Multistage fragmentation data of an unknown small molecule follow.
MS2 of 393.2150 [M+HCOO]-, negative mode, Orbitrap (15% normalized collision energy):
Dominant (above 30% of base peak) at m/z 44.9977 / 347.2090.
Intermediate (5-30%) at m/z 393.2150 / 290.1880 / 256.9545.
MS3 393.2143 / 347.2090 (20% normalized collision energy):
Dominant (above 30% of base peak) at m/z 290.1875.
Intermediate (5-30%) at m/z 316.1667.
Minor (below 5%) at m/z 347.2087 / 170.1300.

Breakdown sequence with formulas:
C19H29N4O5-, minus CH2O2 gives C18H27N4O3-
Best-fit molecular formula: C18H28N4O3
Suggested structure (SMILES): C1CC(CNC(=O)CNC(=O)NC)CCN1CC(O)c1ccccc1
